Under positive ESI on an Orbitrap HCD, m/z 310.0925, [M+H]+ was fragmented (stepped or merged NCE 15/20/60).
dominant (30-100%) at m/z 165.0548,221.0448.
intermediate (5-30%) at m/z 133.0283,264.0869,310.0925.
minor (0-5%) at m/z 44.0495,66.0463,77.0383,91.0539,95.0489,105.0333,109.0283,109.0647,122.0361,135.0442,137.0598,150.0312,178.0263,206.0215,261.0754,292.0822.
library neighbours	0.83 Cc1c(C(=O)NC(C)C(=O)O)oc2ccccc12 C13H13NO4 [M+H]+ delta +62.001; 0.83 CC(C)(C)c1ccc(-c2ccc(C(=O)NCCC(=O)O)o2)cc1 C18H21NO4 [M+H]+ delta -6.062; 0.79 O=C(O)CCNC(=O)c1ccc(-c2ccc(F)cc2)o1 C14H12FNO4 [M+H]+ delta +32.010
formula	C14H15NO7
groups	carboxylic acid; phenol; methoxy; benzene ring
smiles	COc1c(O)c(C)cc2oc(NC(C)C(=O)O)c(O)c(=O)c12
